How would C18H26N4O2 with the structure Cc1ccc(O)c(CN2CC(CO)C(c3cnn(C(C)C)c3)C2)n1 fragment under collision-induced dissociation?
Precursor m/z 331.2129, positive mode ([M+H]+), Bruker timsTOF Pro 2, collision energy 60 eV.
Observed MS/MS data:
strong (>30%): 94.0657 [C6H8N+] 122.0605 [C7H8NO+]
medium (5-30%): 69.0454 [C3H5N2+] 80.0501 [C5H6N+] 81.0455 [C4H5N2+] 93.0579 [C6H7N+] 95.0609 [C5H7N2+] 107.0610 [C6H7N2+] 121.0765 [C7H9N2+] 133.0764 [C8H9N2+] 139.0871 [C7H11N2O+]
weak (<5%): 77.0394 [C6H5+]
CCS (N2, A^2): 187.4
